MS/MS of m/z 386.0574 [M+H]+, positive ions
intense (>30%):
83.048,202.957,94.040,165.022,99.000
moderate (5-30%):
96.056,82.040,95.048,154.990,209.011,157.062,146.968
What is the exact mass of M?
385.0499
Formula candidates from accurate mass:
C15H16ClN3O5S (+0.5 ppm), C15H22Cl2FNOS2 (-0.7 ppm), C18H13Cl2N5O (+1.1 ppm), C13H12F5N3O3S (-4.8 ppm), C9H16Cl2F3N5O4 (-7.8 ppm); 184 CHNOPSFCl formulas within 10 ppm
Q: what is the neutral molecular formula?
C15H16ClN3O5S
Resolved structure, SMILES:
O=C(O)c1ccc(S(=O)(=O)Nc2ccn(C3CCOCC3)n2)c(Cl)c1
Which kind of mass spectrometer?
Bruker timsTOF Pro 2
CE:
60 eV
CCS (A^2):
184.8
